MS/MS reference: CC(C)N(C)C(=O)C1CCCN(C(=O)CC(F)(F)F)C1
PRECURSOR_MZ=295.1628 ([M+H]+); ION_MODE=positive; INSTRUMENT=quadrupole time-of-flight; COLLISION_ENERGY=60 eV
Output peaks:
mz|rel_int|ion
82.029|2|C4H4NO+
82.066|5|C5H8N+
83.011|6|C2H2F3+
84.082|100|C5H10N+
91.000|6|C3HF2O+
94.066|5|
111.006|27|C3H2F3O+
112.077|72|C6H10NO+
